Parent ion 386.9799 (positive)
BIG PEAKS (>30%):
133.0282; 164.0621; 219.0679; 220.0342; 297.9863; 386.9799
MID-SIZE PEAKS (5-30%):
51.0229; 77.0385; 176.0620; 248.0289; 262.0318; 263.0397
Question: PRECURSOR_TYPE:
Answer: [M+H]+
Question: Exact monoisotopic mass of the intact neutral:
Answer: 385.9725
Question: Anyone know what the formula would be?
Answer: C17H11BrN2O2S
Question: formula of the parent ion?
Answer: C17H12BrN2O2S+
Question: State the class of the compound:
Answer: Organoheterocyclic compounds > Benzofurans > Benzofuranones
Question: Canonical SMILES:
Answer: O=C1OC(Nc2nc(-c3cccc(Br)c3)cs2)c2ccccc21
Question: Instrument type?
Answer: Orbitrap ID-X, MSn scans merged into one pseudo-MS2
Question: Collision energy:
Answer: merged NCE 20/40/45/60
